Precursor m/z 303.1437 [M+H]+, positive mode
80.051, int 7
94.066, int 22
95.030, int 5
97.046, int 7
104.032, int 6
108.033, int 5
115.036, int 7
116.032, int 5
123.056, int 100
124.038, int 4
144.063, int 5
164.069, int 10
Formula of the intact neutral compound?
C13H17F3N4O
Suggested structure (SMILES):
CCc1cc(C(=O)NCC23CNCC2(C(F)(F)F)C3)n[nH]1
MS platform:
Bruker timsTOF Pro 2
CE:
60 eV
CCS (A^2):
165.9
